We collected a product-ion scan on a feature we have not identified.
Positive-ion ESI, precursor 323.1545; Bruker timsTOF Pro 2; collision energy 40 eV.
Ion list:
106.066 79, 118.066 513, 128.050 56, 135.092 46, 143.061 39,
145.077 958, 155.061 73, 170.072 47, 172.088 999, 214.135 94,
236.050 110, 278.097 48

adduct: [M+H]+
neutral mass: 322.1463
precursor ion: C15H23N4O2S+
fragments: 278.097 C13H16N3O2S+, 236.050 C10H10N3O2S+, 135.092 C8H11N2+, 118.066 C8H8N+, 106.066 C7H8N+
neutral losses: C2H7N (dimethylamine or ethylamine) to 278.097
formula: C15H22N4O2S
rdbe: 7
groups: tertiary amine; aniline nitrogen; sulfonamide; benzene ring; imidazole
smiles: CC(C)n1cnc(S(=O)(=O)Nc2ccccc2CN(C)C)c1
